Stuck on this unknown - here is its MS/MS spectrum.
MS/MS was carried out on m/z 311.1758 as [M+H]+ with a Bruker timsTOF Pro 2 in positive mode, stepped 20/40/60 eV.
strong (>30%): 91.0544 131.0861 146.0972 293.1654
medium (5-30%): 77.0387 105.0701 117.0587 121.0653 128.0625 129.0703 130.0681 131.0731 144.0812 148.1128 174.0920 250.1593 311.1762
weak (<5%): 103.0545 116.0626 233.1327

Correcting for [M+H]+, the parent compound comes out at 311.1758 - 1.0073 = 310.1685 Da.
Considering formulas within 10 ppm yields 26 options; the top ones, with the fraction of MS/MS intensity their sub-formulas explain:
C19H22N2O2 +1.3 ppm, 95%
C16H23FN2O3 -2.4 ppm, 85%
C12H19FN8O +6.2 ppm, 94%
Fragments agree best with C19H22N2O2, which has 10 rings plus double bonds and a +1.3 ppm error.
Identify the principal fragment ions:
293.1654 C19H21N2O+, loss of water (H2O)
148.1128 C10H14N+, loss of C9H9NO2
146.0972 C10H12N+, loss of C9H11NO2
131.0861 C10H11+, loss of C9H12N2O2
129.0703 C10H9+, loss of C9H14N2O2
121.0653 C8H9O+, loss of C11H14N2O
91.0544 C7H7+, loss of C12H16N2O2; benzyl/tropylium
Substructure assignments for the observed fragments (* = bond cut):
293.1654 *Cc1cccc(CNC(=O)N2Cc3ccccc3CC2C)c1
148.1128 *N1Cc2ccccc2CC1C
146.0972 *N1Cc2ccccc2CC1C
131.0861 *Cc1ccccc1CC(*)C
The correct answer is N-{[3-(hydroxymethyl)phenyl]methyl}-3-methyl-1,2,3,4-tetrahydroisoquinoline-2-carboxamide, C19H22N2O2, SMILES CC1Cc2ccccc2CN1C(=O)NCc1cccc(CO)c1.
